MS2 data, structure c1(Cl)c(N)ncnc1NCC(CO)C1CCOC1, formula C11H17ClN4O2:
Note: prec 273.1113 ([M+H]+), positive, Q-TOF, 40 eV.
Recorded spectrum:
273.1118  41 [C11H18ClN4O2+], 255.1012  6 [C11H16ClN4O+], 197.0593  6 [C8H10ClN4+], 171.0446  4, 157.0281  100,
145.0280  99, 118.0171  30, 100.9900  5, 91.0543  4 [C7H7+], 81.0701  6 [C6H9+],
79.0545  5 [C6H7+], 77.0385  3 [C6H5+]
